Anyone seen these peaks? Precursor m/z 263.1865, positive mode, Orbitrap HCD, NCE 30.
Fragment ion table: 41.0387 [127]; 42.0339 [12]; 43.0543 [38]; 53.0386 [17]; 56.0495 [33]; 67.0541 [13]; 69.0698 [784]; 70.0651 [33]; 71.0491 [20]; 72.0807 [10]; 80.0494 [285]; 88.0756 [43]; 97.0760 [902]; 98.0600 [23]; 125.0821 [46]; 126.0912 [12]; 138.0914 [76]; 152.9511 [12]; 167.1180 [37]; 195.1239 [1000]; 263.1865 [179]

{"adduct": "[M+H]+", "formula": "C14H22N4O", "smiles": "C(C)(C)C(=O)N1CCc2nnn(C3CC(C)C3)c2C1"}
